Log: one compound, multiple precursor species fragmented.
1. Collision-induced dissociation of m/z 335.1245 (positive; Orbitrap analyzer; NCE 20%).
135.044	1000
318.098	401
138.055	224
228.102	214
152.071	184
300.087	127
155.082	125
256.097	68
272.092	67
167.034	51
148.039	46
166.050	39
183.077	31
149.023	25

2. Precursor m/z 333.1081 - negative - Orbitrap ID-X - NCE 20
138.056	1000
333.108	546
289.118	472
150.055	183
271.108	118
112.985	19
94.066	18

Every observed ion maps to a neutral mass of 334.1172 from 335.1245 as [M+H]+; 334.1154 from 333.1081 as [M-H]-.
{"formula": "C16H18N2O6", "fragments": "from the [M+H]+ precursor, 318.098 C16H16NO6+, 228.102 C14H14NO2+, 152.071 C8H10NO2+, 138.055 C7H8NO2+, 135.044 C8H7O2+", "class": "Amino acids, peptides, and analogues", "smiles": "COc1cccc(C(=O)NC2CC(N)(C(=O)O)C3C(C(=O)O)C23)c1"}
